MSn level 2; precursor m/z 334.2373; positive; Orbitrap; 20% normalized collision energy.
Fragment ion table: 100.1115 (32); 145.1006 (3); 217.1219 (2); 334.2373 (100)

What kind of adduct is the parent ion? [M+H]+. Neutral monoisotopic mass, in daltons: 333.2304. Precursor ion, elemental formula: C20H32NO3+. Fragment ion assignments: 100.1115 C6H14N+. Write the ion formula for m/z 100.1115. C6H14N+. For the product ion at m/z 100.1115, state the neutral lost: C14H18O3. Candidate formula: C20H31NO3. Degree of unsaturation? 6. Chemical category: Benzenoids > Benzene and substituted derivatives. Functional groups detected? ester; tertiary amine; benzene ring. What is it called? carbetapentane. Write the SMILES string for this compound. CCN(CC)CCOCCOC(=O)C1(c2ccccc2)CCCC1.
